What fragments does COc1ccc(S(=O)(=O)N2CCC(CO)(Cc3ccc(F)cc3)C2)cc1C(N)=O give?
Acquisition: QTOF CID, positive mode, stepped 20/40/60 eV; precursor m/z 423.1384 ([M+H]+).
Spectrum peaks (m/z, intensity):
# Intense (over 30%)
95.050 [C6H7O+] 109.045 [C7H6F+] 150.055 [C8H8NO2+] 405.128 [C20H22FN2O4S+] 406.112 [C20H21FNO5S+] 423.139 [C20H24FN2O5S+]
# Moderate (5 to 30%)
134.030 135.039 151.040 191.111 199.007 214.018
Collision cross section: 193.4
